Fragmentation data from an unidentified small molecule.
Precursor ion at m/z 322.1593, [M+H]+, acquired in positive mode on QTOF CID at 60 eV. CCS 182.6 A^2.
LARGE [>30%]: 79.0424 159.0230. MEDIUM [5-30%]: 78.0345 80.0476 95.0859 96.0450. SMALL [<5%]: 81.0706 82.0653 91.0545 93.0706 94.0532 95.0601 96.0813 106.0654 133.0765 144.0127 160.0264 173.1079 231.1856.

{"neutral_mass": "321.1511", "precursor_ion": "C16H24N3O2S+", "fragments": "95.0859 C7H11+; 81.0706 C6H9+; 79.0424 C5H5N+; 78.0345 C5H4N+", "formula": "C16H23N3O2S", "rdbe": "7", "groups": "nitrile; sulfonamide; pyridine", "smiles": "CC(C)(C)C1CCC(C#N)(NS(=O)(=O)c2cccnc2)CC1"}
